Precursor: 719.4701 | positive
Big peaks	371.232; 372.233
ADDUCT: [2M+Na]+
NEUTRAL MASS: 348.2413
FORMULA: C20H32N2O3
INSTRUMENT: Bruker timsTOF Pro 2
COLLISION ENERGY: 40 eV
CCS: 269.1
